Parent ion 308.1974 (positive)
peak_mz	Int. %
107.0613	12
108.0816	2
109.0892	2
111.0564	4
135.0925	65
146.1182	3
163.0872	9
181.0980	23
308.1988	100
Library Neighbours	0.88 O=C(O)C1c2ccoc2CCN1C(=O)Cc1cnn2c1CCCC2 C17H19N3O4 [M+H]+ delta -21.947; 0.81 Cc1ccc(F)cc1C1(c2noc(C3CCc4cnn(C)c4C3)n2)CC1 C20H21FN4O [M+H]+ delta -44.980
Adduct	[M+H]+
Formula	C16H25N3O3
Precursor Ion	C16H26N3O3+
Fragments	163.0872 C9H11N2O+; 135.0925 C8H11N2+; 107.0613 C6H7N2+
Smiles	CC(C)(C)CN(CC(=O)O)C(=O)Cc1cnn2c1CCCC2
Instrument	Bruker timsTOF Pro 2
Collision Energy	20/40/60 eV combined
Ccs	178.1
